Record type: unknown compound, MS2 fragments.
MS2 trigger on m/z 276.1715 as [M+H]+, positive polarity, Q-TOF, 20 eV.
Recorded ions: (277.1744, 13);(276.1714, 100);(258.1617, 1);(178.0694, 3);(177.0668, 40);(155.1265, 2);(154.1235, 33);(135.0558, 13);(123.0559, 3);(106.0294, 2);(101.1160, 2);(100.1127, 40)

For [M+H]+ the neutral molecule weighs 276.1715 - 1.0073 = 275.1642.
9 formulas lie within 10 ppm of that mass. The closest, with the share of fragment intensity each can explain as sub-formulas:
C12H22FN3O3 -1.1 ppm, 48%
C13H26NO3P -2.9 ppm, 48%
C15H21N3O2 +3.1 ppm, 87%
Of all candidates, C15H21N3O2 explains the product ions best (+3.1 ppm, RDBE 7).
Major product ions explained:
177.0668 C9H9N2O2+, loss of C6H13N
154.1235 C9H16NO+, loss of C6H6N2O
135.0558 C7H7N2O+, loss of C8H15NO
100.1127 C6H14N+, loss of C9H8N2O2
Fragments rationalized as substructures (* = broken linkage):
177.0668 *C(=O)CCNC(=O)c1ccncc1
154.1235 *CCC(=O)N1CCC(C)(C)C1
135.0558 *CNC(=O)c1ccncc1
100.1127 *N1CCC(C)(C)C1
The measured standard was N-[3-(3,3-dimethylpyrrolidin-1-yl)-3-oxopropyl]pyridine-4-carboxamide (C15H21N3O2), SMILES CC1(C)CCN(C(=O)CCNC(=O)c2ccncc2)C1.
